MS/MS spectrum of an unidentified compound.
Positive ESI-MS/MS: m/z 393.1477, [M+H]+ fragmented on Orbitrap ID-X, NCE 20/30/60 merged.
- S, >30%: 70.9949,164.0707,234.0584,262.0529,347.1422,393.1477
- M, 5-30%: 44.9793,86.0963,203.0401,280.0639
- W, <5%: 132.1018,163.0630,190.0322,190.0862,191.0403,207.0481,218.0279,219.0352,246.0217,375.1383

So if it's [M+H]+, the molecule itself is 393.1477 - 1.0073 = 392.1404 Da.
Within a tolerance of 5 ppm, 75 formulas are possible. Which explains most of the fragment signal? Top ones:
C19H24N2O5S -0.4 ppm, 100%
C10H26FN6O5PS -0.7 ppm, 86%
C11H26ClFN6O4S -1.2 ppm, 70%
C20H17FN6O2 +1.8 ppm, 78%
C13H25N6O4PS +2.2 ppm, 87%
Consensus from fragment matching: C19H24N2O5S (-0.4 ppm error, RDBE 9).
Top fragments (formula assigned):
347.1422 C18H23N2O3S+, loss of formic acid (or H2O + CO) (CH2O2)
262.0529 C13H12NO3S+, loss of C6H13NO2
234.0584 C12H12NO2S+, loss of C7H13NO3
219.0352 C11H9NO2S+, loss of C8H16NO3
203.0401 C11H9NOS+, loss of C8H16NO4
86.0963 C5H12N+, loss of C14H13NO5S; leucine/isoleucine immonium
Cleavage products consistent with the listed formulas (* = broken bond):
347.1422 *C(CC(C)C)NC(=O)Cc1csc(-c2cccc(OC)c2OC)n1
262.0529 *C(=O)Cc1csc(-c2cccc(OC)c2OC)n1
234.0584 *Cc1csc(-c2cccc(OC)c2OC)n1
219.0352 *c1csc(-c2cccc(OC)c2OC)n1
Verdict: COc1cccc(-c2nc(CC(=O)NC(CC(C)C)C(=O)O)cs2)c1OC (formula C19H24N2O5S).
